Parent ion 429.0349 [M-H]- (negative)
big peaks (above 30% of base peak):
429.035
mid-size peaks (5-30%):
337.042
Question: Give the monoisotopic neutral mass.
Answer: 430.0424
Question: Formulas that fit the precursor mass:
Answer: C17H19ClN2O5S2 (-0.5 ppm), C14H20ClO11P (-2.3 ppm), C12H19ClF3O9P (+3.4 ppm), C25H13Cl2FN2 (-4.2 ppm); 180 CHNOPSFCl formulas within 5 ppm
Question: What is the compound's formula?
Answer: C17H19ClN2O5S2
Question: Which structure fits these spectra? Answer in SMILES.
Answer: S1(=O)(=O)CCCN1c1cc(NS(=O)(=O)c2ccc(OC)c(C)c2)ccc1Cl
Question: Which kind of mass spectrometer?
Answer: Orbitrap ID-X
Question: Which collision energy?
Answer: 20% (normalized)
